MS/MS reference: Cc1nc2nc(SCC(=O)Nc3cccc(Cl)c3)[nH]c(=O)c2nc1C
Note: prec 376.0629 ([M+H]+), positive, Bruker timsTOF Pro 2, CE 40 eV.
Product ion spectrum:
[107.061=598; 134.072=286; 140.027=31 C7H7ClN+; 162.067=1000; 164.028=230; 180.077=22; 192.023=250 C8H6N3OS+; 221.049=369 C9H9N4OS+; 249.045=261 C10H9N4O2S+]
CCS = 250.3
